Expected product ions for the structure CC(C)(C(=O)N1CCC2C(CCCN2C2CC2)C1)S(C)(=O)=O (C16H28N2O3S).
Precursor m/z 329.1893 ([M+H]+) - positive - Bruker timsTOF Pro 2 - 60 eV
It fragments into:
strong (>30%): 80.0505 [C5H6N+] 82.0654 [C5H8N+] 94.0656 [C6H8N+] 96.0811 [C6H10N+] 108.0812 [C7H10N+] 110.0968 [C7H12N+] 122.0969 [C8H12N+] 136.1124 [C9H14N+] 179.1546 [C11H19N2+]
medium (5-30%): 120.0811 [C8H10N+] 124.1119 [C8H14N+] 150.1281 [C10H16N+]
CCS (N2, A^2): 176.7
